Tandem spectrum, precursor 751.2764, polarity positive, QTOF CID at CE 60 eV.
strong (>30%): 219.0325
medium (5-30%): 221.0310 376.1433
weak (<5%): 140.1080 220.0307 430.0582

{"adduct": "[2M+H]+", "neutral_mass": "375.1350", "formula": "C19H22ClN3O3", "fragments": "219.0325 C11H8ClN2O+", "smiles": "Cc1cn(-c2ccccc2Cl)nc1C(=O)N1CCCC(CCC(=O)O)C1", "name": "3-{1-[1-(2-chlorophenyl)-4-methyl-1H-pyrazole-3-carbonyl]piperidin-3-yl}propanoic acid"}
